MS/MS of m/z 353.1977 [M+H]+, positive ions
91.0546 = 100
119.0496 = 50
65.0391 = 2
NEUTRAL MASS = 352.1899
FORMULA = C20H24N4O2
PRECURSOR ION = C20H25N4O2+
GROUPS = amide, benzene ring, piperidine, pyrimidine
NAME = N-[1-(4-methylbenzoyl)piperidin-4-yl]-2-(pyrimidin-5-yl)propanamide
SMILES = Cc1ccc(C(=O)N2CCC(NC(=O)C(C)c3cncnc3)CC2)cc1
INSTRUMENT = Bruker timsTOF Pro 2
COLLISION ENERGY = 60 eV
CCS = 182.8
